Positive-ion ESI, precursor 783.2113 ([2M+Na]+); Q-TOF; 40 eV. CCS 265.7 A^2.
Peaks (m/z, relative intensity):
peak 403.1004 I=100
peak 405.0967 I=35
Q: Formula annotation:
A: C19H19ClF2N2O2
